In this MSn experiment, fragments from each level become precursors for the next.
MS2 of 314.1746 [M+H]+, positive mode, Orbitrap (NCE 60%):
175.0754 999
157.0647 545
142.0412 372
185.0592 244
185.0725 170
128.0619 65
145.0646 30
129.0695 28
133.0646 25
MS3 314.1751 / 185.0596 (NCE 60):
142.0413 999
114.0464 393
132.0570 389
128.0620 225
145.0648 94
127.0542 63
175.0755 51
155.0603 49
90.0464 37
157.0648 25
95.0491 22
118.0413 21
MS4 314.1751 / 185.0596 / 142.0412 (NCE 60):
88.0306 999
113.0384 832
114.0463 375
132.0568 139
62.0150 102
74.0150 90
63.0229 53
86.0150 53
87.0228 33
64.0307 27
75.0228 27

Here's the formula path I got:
C19H24NO3+, minus C7H15NO gives C12H9O2+, minus C2H3O gives C10H6O+
- From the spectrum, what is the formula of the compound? C19H23NO3
- Annotated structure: COCC1CCN(C(=O)c2ccc3ccc(OC)cc3c2)CC1
